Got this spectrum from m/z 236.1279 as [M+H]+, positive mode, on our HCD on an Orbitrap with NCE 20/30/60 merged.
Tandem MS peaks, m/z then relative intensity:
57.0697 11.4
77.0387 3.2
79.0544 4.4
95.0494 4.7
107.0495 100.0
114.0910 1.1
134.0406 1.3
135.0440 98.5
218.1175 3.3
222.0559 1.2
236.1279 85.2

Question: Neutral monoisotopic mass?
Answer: 235.1208
Question: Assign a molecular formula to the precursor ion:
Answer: C13H18NO3+
Question: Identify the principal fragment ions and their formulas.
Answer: 218.1175 C13H16NO2+, 135.0440 C8H7O2+, 107.0495 C7H7O+, 95.0494 C6H7O+, 79.0544 C6H7+, 77.0387 C6H5+, 57.0697 C4H9+
Question: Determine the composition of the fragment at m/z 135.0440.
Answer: C8H7O2+
Question: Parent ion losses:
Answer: H2O (water) to 218.1175
Question: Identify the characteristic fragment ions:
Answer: 77.0387 = phenyl; 57.0697 = butyl cation
Question: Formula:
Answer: C13H17NO3
Question: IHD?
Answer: 6
Question: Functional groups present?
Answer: carboxylic acid, amide, benzene ring
Question: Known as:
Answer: 4-[(2,2-DIMETHYLPROPANAMIDO)METHYL]BENZOIC ACID
Question: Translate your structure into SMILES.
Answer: CC(C)(C)C(=O)NCc1ccc(C(=O)O)cc1
